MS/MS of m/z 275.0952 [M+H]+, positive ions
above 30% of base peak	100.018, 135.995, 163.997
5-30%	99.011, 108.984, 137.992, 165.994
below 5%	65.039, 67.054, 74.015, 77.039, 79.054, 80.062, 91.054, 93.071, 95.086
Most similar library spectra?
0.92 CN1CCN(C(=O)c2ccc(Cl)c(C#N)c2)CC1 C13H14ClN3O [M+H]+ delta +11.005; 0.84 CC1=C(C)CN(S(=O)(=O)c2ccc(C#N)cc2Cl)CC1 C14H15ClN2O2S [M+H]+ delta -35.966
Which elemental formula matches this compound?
C15H15ClN2O
Inferred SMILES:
N#Cc1ccc(Cl)c(C(=O)N2CCCC2C2CC2)c1
Instrument:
Bruker timsTOF Pro 2
Collision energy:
60 eV
Collision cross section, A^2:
161.9
